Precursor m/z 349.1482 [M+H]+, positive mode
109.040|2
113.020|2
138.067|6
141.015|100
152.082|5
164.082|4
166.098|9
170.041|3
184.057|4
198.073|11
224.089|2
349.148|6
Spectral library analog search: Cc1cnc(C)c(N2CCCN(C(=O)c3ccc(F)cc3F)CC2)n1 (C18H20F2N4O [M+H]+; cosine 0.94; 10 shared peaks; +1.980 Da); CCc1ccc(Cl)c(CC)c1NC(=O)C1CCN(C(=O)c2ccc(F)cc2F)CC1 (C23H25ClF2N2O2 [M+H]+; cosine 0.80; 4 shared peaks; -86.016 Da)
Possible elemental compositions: C19H22ClFN2O (+1.3 ppm), C9H20ClF3N8O (+2.5 ppm), C17H18F2N4O2 (+3.3 ppm), C11H23F3N4O3S (-9.7 ppm); 71 CHNOPSFCl formulas within 10 ppm
State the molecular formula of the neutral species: C17H18F2N4O2
What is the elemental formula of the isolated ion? C17H19F2N4O2+
Fragment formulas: 198.073 C10H10F2NO+, 166.098 C8H12N3O+, 152.082 C7H10N3O+, 141.015 C7H3F2O+, 138.067 C6H8N3O+
Give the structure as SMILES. COc1ccnc(N2CCCN(C(=O)c3c(F)cccc3F)CC2)n1
MS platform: Bruker timsTOF Pro 2
CE: 40 eV
Collision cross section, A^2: 169.9
